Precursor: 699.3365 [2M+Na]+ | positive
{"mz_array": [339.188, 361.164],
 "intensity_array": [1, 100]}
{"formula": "C19H22N4O2", "precursor_ion": "C38H44N8NaO4+", "fragments": "361.164 C19H22N4NaO2+", "rdbe": "11", "instrument": "Bruker timsTOF Pro 2", "collision_energy": "20 eV", "ccs": "258.1"}
